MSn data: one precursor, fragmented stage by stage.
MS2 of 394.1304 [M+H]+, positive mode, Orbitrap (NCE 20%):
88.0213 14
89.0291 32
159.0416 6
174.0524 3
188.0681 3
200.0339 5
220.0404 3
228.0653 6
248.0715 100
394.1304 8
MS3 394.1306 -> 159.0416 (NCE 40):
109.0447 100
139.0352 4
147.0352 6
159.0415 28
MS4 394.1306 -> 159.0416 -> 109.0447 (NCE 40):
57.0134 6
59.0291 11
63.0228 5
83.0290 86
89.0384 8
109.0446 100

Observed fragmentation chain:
C18H19F3N5S+ -(C10H13N5S)-> C8H6F3+ -(CF2)-> C7H6F+
{"formula": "C18H18F3N5S", "smiles": "n1nnc(SCCCNCc2ccccc2C(F)(F)F)n1-c1ccccc1"}
